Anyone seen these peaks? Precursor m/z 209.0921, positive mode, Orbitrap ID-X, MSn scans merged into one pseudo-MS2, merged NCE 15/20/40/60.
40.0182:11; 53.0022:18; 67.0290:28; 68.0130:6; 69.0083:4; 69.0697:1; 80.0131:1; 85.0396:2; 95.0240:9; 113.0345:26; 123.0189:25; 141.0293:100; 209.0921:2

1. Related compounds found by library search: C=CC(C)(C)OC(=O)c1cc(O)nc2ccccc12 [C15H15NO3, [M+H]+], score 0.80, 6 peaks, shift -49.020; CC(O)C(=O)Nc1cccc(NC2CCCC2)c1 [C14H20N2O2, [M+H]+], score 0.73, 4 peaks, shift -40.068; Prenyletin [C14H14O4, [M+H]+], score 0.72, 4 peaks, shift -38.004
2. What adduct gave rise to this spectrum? [M+H]+
3. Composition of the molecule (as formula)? C10H12N2O3
4. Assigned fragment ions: 141.0293 C5H5N2O3+; 113.0345 C4H5N2O2+; 67.0290 C3H3N2+
5. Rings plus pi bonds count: 6
6. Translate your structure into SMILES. O=C(O)c1ccc(OC2CCCC2)nn1
